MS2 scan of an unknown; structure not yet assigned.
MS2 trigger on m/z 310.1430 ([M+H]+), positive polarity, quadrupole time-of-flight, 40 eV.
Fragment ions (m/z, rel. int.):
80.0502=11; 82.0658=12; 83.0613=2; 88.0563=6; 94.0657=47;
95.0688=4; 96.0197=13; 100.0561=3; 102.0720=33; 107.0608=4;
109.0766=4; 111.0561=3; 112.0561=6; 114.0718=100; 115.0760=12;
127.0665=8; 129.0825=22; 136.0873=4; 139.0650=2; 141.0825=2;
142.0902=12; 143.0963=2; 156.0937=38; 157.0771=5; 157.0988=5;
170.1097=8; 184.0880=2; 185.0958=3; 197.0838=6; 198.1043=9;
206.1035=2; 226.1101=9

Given [M+H]+, one obtains M = 310.1430 - 1.0073 = 309.1357 Da.
Elemental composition C12H16FN7O2 (+2.5 ppm, RDBE 8), picked from 33 formulas within 10 ppm.
Fragments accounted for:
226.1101 C9H13FN5O+, loss of C3H4N2O
156.0937 C7H11FN3+, loss of C5H6N4O2
142.0902 C7H11FN2+, loss of C5H6N5O2
129.0825 C6H10FN2+, loss of C6H7N5O2
114.0718 C6H9FN+, loss of C6H8N6O2
102.0720 C5H9FN+, loss of C7H8N6O2
96.0197 C3H2N3O+, loss of C9H15FN4O
94.0657 C6H8N+, loss of C6H9FN6O2
82.0658 C5H8N+, loss of C7H9FN6O2
Formula C12H16FN7O2 - structure Cc1nc(CN2CC(F)CC2CNC(=O)c2c[nH]nn2)no1.
